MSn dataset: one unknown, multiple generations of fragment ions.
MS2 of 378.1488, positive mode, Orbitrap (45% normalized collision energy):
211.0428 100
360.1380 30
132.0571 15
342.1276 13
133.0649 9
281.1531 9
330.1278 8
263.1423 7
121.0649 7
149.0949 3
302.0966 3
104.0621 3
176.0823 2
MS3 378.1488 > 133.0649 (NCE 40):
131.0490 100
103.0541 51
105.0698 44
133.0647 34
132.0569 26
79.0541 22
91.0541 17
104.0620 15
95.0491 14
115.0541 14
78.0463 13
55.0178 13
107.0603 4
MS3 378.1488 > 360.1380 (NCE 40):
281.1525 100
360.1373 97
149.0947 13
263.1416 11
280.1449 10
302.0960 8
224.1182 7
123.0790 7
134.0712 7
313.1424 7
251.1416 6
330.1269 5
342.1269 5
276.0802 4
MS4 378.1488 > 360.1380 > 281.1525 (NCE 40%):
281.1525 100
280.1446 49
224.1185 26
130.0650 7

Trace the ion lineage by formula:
C18H24N3O4S+ -(C9H15N3O3S)-> C9H9O+
C18H24N3O4S+ -(H2O)-> C18H22N3O3S+ -(CH3O2S)-> C17H19N3O+
1. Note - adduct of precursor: [M+H]+
2. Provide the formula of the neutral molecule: C18H23N3O4S
3. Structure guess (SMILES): c1c(S(C)(=O)=O)ccc(CC)c1C(=O)Nc1cc(C2CCOCC2)[nH]n1
